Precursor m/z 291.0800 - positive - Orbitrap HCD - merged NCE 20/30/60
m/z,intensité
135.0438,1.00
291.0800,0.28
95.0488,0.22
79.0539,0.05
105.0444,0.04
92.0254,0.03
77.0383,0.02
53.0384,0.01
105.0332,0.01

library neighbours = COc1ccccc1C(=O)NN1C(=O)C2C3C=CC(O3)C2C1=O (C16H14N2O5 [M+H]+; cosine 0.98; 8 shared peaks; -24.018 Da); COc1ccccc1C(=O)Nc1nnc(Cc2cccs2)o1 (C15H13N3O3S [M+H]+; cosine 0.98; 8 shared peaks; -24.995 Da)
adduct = [M+H]+
neutral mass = 290.0725
formula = C14H14N2O3S
fragments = 135.0438 C8H7O2+; 95.0488 C6H7O+; 92.0254 C6H4O+; 79.0539 C6H7+
smiles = COc1ccccc1C(=O)Nc1nc2c(s1)COCC2
